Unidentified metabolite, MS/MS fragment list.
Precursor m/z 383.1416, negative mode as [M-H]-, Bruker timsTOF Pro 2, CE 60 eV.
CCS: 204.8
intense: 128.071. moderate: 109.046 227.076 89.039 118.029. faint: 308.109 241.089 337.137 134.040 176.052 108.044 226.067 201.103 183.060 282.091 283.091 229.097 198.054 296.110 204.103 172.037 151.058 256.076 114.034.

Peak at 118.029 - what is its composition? C7H4NO-. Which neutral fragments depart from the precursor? CH2O2 (formic acid (or H2O + CO)) to 337.137. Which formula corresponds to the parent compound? C21H21FN2O4. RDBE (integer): 12. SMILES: Cc1cc(F)cc(C(=O)Nc2ccc(C(=O)N3CCC(C(=O)O)CC3)cc2)c1.
